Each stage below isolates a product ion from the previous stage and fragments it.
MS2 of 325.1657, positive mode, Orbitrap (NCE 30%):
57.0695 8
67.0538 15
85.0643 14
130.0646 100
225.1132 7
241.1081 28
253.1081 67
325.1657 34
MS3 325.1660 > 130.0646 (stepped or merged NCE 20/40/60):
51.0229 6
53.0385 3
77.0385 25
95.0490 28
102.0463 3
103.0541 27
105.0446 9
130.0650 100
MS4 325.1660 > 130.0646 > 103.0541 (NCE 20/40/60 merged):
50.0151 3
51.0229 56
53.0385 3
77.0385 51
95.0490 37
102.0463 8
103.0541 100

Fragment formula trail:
C18H21N4O2+ -(C9H13N3O2)-> C9H8N+ -(CHN)-> C8H7+
1. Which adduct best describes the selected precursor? [M+H]+
2. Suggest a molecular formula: C18H20N4O2
3. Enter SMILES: O=C(Cn1ccc2ccccc21)Nc1cnn(C2CCOCC2)c1
